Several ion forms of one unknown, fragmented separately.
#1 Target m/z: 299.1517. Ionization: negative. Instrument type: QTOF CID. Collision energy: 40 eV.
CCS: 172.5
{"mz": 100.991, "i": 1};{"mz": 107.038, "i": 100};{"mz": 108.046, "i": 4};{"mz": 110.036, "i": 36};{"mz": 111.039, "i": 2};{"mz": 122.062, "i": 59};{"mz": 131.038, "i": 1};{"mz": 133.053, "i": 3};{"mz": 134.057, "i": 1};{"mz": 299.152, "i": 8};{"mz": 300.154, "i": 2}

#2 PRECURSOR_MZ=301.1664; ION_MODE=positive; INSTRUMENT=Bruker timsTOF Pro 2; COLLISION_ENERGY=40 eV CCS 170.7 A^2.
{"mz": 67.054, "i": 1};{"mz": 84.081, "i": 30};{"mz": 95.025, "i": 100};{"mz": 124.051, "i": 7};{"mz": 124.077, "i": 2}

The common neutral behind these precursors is 300.1590 from 299.1517 as [M-H]-; 300.1591 from 301.1664 as [M+H]+.
- Neutral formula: C16H20N4O2
- Top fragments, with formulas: from the [M-H]- precursor, 122.062 C7H8NO-; 110.036 C4H4N3O-; 108.046 C6H6NO-
- What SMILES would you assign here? COc1cccc(NC2CCN(C(=O)c3cc[nH]n3)CC2)c1
- Best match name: N-(3-methoxyphenyl)-1-(1H-pyrazole-3-carbonyl)piperidin-4-amine
